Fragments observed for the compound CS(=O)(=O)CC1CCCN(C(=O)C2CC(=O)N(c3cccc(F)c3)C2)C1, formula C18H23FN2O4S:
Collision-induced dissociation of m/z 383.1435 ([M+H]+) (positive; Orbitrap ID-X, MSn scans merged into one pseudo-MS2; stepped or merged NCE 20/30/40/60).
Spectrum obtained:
124.0555, 1.00
260.0950, 0.97
81.0698, 0.41
232.1003, 0.41
178.0896, 0.38
75.0229, 0.25
55.0178, 0.18
96.0369, 0.15
